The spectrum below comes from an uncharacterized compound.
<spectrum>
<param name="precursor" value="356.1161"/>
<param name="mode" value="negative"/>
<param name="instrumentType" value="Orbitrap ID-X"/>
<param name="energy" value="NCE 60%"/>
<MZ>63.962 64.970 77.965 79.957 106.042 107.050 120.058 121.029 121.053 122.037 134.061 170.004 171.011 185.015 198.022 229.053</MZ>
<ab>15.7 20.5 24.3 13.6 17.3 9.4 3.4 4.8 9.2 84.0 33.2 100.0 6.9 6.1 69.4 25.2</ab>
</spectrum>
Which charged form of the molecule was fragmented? [M-H]-. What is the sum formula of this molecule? C16H23NO6S. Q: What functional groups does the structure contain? carboxylic acid, methoxy, sulfonamide, benzene ring, piperidine. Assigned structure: COCCOc1ccc(S(=O)(=O)N2CCCC(C(=O)O)C2)cc1C.
